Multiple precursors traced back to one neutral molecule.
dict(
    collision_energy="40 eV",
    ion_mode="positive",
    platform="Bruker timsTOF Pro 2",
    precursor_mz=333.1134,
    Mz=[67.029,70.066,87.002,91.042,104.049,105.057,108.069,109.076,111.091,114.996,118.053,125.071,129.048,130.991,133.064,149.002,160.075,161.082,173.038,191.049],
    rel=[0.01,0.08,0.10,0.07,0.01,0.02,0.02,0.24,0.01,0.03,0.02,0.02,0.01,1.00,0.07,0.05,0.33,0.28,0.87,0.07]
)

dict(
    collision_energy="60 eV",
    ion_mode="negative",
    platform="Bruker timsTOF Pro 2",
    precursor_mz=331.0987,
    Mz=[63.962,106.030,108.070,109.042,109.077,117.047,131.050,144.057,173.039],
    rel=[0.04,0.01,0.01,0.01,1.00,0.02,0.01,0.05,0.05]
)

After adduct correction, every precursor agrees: 332.1061 from 333.1134 as [M+H]+, 332.1060 from 331.0987 as [M-H]-.
Which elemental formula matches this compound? C14H16N6O2S. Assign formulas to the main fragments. from the [M+H]+ precursor, 161.082 C8H9N4+; 130.991 C3H3N2O2S+; 109.076 C6H9N2+; 91.042 C6H5N+; 87.002 C2H3N2S+. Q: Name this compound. N-(1-phenyl-1H-1,2,4-triazol-3-yl)-1-(propan-2-yl)-1H-imidazole-4-sulfonamide. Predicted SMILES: CC(C)n1cnc(S(=O)(=O)Nc2ncn(-c3ccccc3)n2)c1.
